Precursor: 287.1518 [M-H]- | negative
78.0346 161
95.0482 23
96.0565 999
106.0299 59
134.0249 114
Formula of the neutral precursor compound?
C15H20N4O2
Which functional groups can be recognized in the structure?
amide, methoxy, benzene ring
Assigned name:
3-(3,5-dimethyl-1H-1,2,4-triazol-1-yl)-N-(4-methoxyphenyl)-2-methylpropanamide
SMILES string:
COc1ccc(NC(=O)C(C)Cn2nc(C)nc2C)cc1
Which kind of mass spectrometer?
Bruker timsTOF Pro 2
Which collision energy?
60 eV
CCS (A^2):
175.4
